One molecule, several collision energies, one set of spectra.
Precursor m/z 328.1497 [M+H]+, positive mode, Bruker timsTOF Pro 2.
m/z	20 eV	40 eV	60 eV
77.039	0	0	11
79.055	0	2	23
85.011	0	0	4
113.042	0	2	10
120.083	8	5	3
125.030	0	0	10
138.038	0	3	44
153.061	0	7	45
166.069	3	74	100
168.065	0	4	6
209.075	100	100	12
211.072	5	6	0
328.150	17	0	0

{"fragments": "153.061 C8H11NS+; 125.030 C6H7NS+", "formula": "C15H22FN3O2S", "name": "3-fluoro-3-(hydroxymethyl)-N-[2-(4,5,6,7-tetrahydro-1,3-benzothiazol-2-yl)ethyl]pyrrolidine-1-carboxamide", "smiles": "O=C(NCCc1nc2c(s1)CCCC2)N1CCC(F)(CO)C1"}
